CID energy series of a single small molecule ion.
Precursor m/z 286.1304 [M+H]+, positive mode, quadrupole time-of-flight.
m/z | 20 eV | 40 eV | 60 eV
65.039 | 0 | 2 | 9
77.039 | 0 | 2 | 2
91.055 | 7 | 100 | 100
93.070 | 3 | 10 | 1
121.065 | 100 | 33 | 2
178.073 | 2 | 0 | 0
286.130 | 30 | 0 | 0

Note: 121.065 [C8H9O+] is the top peak at low CE, replaced by 91.055 [C7H7+] once the energy is high.
Q: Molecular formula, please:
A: C14H15N5O2
Q: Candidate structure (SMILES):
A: COc1ccccc1CN(C)c1nc(=O)c2cn[nH]c2[nH]1
